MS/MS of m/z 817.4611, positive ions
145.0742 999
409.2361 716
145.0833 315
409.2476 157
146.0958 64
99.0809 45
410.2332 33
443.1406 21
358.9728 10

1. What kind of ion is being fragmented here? [2M+H]+
2. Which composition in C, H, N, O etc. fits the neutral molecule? C22H28N6O2
3. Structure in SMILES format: Cc1ccn2c(CN3CCCC(n4ncc(N5CCC(O)C5)cc4=O)C3)cnc2c1
4. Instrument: Bruker timsTOF Pro 2
5. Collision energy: 40 eV
6. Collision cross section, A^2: 280.3
